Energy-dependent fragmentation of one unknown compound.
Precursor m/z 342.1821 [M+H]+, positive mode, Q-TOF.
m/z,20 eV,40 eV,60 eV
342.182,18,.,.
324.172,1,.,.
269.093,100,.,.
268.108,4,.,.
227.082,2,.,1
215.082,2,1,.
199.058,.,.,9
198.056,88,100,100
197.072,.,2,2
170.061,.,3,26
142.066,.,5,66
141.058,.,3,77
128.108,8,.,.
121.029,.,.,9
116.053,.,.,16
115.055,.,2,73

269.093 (C15H13N2O3+) is most intense at low collision energy but is overtaken by 198.056 (C12H8NO2+) at high collision energy.
Fragments	269.093 C15H13N2O3+; 198.056 C12H8NO2+; 170.061 C11H8NO+; 142.066 C10H8N+; 141.058 C10H7N+
Formula	C19H23N3O3
Smiles	CCC(C)NC(=O)CCNC(=O)c1ccc(Oc2cccnc2)cc1
